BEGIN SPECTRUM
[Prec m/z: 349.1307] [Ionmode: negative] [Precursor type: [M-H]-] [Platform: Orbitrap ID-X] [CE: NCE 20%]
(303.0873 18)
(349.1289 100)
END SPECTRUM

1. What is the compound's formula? C19H18N4O3
2. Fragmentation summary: 303.0873 C17H11N4O2-
3. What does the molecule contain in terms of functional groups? ester; amide; benzene ring; pyrimidine
4. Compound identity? JAK3-IN-6
5. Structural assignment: C=C(C)C(=O)Nc1cccc(-c2ncnc3[nH]cc(C(=O)OCC)c23)c1
